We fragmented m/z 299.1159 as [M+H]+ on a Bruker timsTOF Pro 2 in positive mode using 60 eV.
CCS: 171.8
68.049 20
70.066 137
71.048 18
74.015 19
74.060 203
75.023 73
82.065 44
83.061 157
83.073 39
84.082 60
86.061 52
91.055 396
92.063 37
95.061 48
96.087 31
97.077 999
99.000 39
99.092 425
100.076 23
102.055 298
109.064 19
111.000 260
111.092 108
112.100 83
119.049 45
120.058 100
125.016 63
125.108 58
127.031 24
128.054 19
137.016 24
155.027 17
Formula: C14H19ClN2O3
Fragments: 99.092 C5H11N2+; 97.077 C5H9N2+; 91.055 C7H7+
Groups: carboxylic acid; tertiary amine; benzene ring; piperazine; aryl chloride
Smiles: O=C(O)CN1CCN(CCOc2ccc(Cl)cc2)CC1
